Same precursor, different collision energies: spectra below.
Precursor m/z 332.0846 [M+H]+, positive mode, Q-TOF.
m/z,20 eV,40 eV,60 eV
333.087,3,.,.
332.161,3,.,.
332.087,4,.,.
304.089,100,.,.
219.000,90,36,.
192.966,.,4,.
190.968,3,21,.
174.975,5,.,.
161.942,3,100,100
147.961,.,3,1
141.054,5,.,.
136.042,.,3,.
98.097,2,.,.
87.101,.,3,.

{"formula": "C13H18ClN3O3S", "smiles": "CC(C)CC1C(=O)NCCCN1C(=O)c1snc(O)c1Cl"}
